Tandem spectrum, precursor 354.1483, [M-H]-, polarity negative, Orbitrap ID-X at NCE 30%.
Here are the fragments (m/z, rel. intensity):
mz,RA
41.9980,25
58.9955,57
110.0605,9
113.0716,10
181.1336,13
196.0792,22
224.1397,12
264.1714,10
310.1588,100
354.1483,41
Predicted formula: C16H25N3O4S
Structure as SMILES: O=C(NC1CSC(C(=O)O)C1)C1CCN(C(=O)N2CCCC2)CC1
